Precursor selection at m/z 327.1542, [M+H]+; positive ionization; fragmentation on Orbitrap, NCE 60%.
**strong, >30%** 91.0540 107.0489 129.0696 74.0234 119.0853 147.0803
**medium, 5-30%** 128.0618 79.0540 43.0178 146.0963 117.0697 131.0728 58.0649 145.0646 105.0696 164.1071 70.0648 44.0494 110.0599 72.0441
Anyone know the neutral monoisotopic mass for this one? 326.1478. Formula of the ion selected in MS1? C15H23N2O6+. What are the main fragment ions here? 147.0803 C10H11O+, 129.0696 C10H9+, 119.0853 C9H11+, 107.0489 C7H7O+, 91.0540 C7H7+. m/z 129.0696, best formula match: C10H9+. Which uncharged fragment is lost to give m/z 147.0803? C5H12N2O5. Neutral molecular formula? C15H22N2O6. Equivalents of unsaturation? 6. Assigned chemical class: Carboxylic acids and derivatives / Amino acids, peptides, and analogues. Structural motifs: carboxylic acid; amide; ketone; alcohol; primary amine. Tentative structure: CC(NC(=O)C(N)CC(O)C(=O)O)C(O)C12CC1CC=CC2=O.
